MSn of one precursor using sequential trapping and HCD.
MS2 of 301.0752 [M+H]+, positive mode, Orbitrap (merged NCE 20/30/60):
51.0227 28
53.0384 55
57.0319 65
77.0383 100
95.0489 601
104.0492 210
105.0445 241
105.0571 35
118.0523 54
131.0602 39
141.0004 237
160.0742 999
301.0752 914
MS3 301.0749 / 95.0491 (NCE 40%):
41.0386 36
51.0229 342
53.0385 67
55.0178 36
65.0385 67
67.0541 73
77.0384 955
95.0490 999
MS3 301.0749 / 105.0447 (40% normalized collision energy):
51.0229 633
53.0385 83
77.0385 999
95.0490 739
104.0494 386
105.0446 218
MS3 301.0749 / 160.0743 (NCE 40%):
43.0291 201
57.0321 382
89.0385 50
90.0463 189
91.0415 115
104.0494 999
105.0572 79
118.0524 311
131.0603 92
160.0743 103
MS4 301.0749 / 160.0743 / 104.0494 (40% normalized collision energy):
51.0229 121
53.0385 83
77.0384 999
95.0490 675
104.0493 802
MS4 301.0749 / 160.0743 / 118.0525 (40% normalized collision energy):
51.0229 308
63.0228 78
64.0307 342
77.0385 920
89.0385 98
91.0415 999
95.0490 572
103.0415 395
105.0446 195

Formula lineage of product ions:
C14H13N4O2S+, minus C6H5O2S gives C8H8N4+, minus CH2N2 gives C7H6N2+
FORMULA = C14H12N4O2S
SMILES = Nc1nc(-c2ccccc2)nn1S(=O)(=O)c1ccccc1
